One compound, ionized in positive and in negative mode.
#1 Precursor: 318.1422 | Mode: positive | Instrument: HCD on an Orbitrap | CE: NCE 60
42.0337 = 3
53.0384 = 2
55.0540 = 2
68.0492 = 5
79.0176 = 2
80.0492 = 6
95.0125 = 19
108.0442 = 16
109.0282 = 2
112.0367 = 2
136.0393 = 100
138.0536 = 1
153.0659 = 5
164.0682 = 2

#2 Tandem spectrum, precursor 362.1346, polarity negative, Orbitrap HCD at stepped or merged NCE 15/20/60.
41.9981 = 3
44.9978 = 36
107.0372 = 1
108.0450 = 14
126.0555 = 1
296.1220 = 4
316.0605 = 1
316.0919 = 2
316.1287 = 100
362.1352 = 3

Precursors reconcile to 317.1349 from 318.1422 as [M+H]+; 317.1364 from 362.1346 as [M+HCOO]-.
1. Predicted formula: C14H18F3N3O2
2. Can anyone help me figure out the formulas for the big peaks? from the [M+H]+ precursor, 153.0659 C7H9N2O2+; 136.0393 C7H6NO2+; 108.0442 C6H6NO+; 80.0492 C5H6N+; 68.0492 C4H6N+
3. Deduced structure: Cn1cc(C(=O)NC2CCN(CC(F)(F)F)CC2)ccc1=O
